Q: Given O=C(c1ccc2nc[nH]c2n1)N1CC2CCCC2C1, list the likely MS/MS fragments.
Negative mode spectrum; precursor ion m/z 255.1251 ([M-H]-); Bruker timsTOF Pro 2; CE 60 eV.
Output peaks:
mz	RelativeIntensity
89.0141	19
91.0299	6
116.0256	100
117.0334	99
118.0413	65
255.1240	4
Ion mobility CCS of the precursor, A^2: 164.1
